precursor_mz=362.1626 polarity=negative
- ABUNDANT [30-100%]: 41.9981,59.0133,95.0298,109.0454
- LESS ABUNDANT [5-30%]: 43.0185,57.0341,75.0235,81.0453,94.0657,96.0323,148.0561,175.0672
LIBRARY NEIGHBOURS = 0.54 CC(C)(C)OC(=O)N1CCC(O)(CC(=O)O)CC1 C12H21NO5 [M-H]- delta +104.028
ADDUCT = [M-H]-
NEUTRAL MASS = 363.1707
FORMULA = C17H22FN5O3
FRAGMENTS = 175.0672 C10H8FN2-; 109.0454 C7H6F-; 95.0298 C6H4F-; 94.0657 C6H8N-; 81.0453 C4H5N2-; 75.0235 C6H3-; 59.0133 C2H3O2-; 41.9981 CNO-
SMILES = Cc1c(NC(=O)N2CC(C)OC(CO)C2)nnn1Cc1cccc(F)c1
INSTRUMENT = Orbitrap ID-X
COLLISION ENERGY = NCE 60
